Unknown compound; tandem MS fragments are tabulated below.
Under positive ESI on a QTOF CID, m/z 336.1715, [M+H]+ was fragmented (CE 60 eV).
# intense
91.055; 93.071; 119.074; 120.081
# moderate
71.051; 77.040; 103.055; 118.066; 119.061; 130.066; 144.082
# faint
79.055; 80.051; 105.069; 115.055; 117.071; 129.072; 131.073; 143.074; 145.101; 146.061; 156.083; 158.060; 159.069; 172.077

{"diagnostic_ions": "91.055 = benzyl/tropylium, 77.040 = phenyl", "formula": "C20H21N3O2", "rdbe": "12", "smiles": "O=C(NCc1ccc(Cn2cnc3ccccc32)cc1)C1CCCO1"}
